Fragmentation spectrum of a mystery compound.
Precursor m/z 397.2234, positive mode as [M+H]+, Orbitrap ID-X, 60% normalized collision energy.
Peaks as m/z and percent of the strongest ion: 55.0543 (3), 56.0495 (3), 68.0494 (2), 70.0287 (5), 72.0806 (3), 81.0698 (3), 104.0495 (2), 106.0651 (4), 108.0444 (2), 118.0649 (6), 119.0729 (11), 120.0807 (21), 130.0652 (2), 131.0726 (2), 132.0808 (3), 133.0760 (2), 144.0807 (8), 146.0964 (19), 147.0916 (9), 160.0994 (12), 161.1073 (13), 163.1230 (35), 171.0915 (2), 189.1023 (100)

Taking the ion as [M+H]+, the neutral mass is 397.2234 - 1.0073 = 396.2161 Da.
31 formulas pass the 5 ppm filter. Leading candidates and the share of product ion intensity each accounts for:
C22H28N4O3 0.0 ppm, 100%
C15H28N10OS -1.8 ppm, 100%
C17H29ClN8O +2.1 ppm, 100%
Rather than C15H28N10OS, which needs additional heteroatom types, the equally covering C22H28N4O3 is selected (0.0 ppm, RDBE 11).
Breaking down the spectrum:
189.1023 C11H13N2O+, loss of C11H16N2O2
163.1230 C10H15N2+, loss of C12H14N2O3
161.1073 C10H13N2+, loss of C12H16N2O3
160.0994 C10H12N2+, loss of C12H17N2O3
146.0964 C10H12N+, loss of C12H17N3O3
120.0807 C8H10N+, loss of C14H19N3O3
119.0729 C8H9N+, loss of C14H20N3O3
Structural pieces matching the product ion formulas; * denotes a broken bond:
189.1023 *C(=O)N1CCN(c2ccccc2)CC1
163.1230 *N1CCN(c2ccccc2)CC1
161.1073 *N1CCN(c2ccccc2)CC1
160.0994 *N1CCN(c2ccccc2)CC1
We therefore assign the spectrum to CC(C)C(NC(=O)N1CCN(c2ccccc2)CC1)C(=O)Nc1ccc(O)cc1, a compound of formula C22H28N4O3.
